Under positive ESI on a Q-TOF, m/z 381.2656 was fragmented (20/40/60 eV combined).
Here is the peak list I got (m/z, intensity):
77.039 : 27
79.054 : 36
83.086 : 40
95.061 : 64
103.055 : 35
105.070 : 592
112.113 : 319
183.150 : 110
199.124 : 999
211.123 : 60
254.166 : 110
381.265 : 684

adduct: [M+H]+
formula: C23H32N4O
smiles: CC(C(=O)NC1CCCCC1)N1CCc2c(ncn2CCc2ccccc2)C1
name: N-cyclohexyl-2-[1-(2-phenylethyl)-1H,4H,5H,6H,7H-imidazo[4,5-c]pyridin-5-yl]propanamide
